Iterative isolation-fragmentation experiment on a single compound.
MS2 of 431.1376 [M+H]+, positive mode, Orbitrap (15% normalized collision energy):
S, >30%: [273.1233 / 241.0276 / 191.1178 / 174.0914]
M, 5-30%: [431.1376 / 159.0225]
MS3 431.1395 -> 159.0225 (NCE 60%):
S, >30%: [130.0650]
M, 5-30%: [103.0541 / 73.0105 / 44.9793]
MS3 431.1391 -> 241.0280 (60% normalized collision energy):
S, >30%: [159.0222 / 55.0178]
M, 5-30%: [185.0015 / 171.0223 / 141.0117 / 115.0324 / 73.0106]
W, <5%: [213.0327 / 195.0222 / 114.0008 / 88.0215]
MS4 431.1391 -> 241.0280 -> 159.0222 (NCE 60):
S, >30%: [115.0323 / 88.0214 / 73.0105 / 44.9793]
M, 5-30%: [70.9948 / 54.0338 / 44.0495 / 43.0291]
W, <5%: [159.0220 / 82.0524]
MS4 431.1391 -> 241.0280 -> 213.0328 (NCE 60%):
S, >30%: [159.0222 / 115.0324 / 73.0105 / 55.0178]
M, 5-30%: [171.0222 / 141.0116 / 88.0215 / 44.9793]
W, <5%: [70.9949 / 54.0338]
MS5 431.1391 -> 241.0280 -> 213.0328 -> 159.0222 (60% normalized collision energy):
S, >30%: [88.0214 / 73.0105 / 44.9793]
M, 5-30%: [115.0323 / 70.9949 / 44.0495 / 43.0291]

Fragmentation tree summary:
C20H23N4O5S+ -(C11H14N2O)-> C9H9N2O4S+ -(CO)-> C8H9N2O3S+ -(C3H2O)-> C5H7N2O2S+
1. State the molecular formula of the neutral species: C20H22N4O5S
2. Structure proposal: COc1ccc2[nH]cc(CCNC(=O)c3sc(NC(=O)CCC(=O)O)nc3C)c2c1
3. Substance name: EiM08-26631
